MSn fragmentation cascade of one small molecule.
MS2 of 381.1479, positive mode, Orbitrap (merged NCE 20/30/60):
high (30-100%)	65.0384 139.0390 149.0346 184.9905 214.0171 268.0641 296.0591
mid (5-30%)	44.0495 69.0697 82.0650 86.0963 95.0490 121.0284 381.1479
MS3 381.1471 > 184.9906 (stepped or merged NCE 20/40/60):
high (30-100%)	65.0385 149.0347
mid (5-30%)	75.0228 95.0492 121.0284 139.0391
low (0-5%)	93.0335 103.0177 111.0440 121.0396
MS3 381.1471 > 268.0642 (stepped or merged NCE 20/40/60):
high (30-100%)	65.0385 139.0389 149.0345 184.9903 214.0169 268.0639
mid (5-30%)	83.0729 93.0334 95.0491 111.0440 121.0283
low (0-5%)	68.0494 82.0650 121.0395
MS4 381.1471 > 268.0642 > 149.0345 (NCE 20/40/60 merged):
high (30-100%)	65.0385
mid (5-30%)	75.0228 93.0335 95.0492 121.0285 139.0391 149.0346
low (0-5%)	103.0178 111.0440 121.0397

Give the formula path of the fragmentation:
C18H25N2O5S+ -(C11H20N2O)-> C7H5O4S+
C18H25N2O5S+ -(C6H11NO)-> C12H14NO4S+
ADDUCT: [M+H]+
FORMULA: C18H24N2O5S
SMILES: C=CCC(C)NC(=O)C1CCN(S(=O)(=O)c2ccc(C(=O)O)cc2)CC1
